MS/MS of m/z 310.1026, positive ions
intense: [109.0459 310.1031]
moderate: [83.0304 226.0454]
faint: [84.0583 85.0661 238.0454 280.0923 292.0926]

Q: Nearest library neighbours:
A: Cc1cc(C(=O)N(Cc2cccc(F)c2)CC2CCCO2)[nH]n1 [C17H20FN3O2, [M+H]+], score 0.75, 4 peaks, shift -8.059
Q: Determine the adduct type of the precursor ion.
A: [M+H]+
Q: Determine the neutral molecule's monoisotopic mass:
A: 309.0947
Q: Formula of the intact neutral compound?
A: C14H16FN3O2S
Q: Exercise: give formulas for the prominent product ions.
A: 226.0454 C9H9FN3OS+; 109.0459 C7H6F+
Q: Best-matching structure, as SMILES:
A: O=c1[nH]nc(SCc2ccccc2F)n1CC1CCCO1
Q: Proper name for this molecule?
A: 3-{[(2-fluorophenyl)methyl]sulfanyl}-4-[(oxolan-2-yl)methyl]-4,5-dihydro-1H-1,2,4-triazol-5-one
Q: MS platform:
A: Bruker timsTOF Pro 2
Q: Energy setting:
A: stepped 20/40/60 eV
Q: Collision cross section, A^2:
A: 164.8
